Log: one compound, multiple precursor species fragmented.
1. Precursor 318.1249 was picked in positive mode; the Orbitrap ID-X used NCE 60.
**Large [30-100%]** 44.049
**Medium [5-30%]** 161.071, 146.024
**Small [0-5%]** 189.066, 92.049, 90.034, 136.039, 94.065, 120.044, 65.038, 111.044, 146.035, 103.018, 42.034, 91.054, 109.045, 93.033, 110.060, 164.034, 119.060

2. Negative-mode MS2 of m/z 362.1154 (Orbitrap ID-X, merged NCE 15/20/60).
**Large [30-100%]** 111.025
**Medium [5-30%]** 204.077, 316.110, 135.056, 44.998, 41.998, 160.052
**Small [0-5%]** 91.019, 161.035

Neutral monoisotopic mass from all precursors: 317.1176 from 318.1249 as [M+H]+; 317.1172 from 362.1154 as [M+HCOO]-.
So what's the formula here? C16H16FN3O3
What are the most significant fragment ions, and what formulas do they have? from the [M+HCOO]- precursor, 316.110 C16H15FN3O3-, 204.077 C10H10N3O2-, 135.056 C7H7N2O-, 111.025 C6H4FO-, 41.998 CNO-
SMILES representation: c1ccc(C(N)=O)cc1NC(=O)NCCOc1ccc(F)cc1
